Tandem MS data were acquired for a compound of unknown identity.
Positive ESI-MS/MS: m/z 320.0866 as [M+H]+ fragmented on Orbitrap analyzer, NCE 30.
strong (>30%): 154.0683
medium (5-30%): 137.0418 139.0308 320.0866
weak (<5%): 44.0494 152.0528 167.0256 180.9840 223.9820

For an [M+H]+ ion, the uncharged species has mass 320.0866 - 1.0073 = 319.0793 Da.
Accurate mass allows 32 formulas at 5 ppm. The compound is C17H18ClNOS (-1.4 ppm, 9 rings plus double bonds).
Here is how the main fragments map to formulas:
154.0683 C8H12NS+, loss of C9H7ClO
139.0308 C8H8Cl+, loss of C9H11NOS
137.0418 C8H9S+, loss of C9H10ClNO
Fragment-to-structure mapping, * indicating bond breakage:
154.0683 *N1CCC(c2ccsc2)C1
139.0308 *CCc1cccc(Cl)c1
137.0418 *CCC(C*)c1ccsc1
We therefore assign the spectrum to O=C(CCc1cccc(Cl)c1)N1CCC(c2ccsc2)C1, a compound of formula C17H18ClNOS.
Why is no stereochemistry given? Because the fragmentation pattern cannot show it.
